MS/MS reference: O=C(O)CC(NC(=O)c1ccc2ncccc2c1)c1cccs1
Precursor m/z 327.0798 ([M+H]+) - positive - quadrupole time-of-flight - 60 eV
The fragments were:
+++ > 30 % at m/z 128.050 [C9H6N+], 129.058 [C9H7N+], 130.065 [C9H8N+], 173.071 [C10H9N2O+].
++ 5–30 % at m/z 77.039 [C6H5+], 85.011 [C4H5S+], 102.047, 103.055, 113.006, 155.061 [C10H7N2+].
+ ≤ 5 % at m/z 112.022 [C5H6NS+], 156.045 [C10H6NO+].
